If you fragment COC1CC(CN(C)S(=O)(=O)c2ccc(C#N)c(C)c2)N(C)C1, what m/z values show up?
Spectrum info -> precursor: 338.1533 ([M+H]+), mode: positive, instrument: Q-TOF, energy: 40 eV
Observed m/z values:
high, > 30 %: [128.107, 96.081]
mid, 5–30 %: [114.092, 82.065, 94.066, 81.058, 116.050, 180.012]
low, ≤ 5 %: [80.050, 85.065, 306.129]
CCS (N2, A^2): 179.9
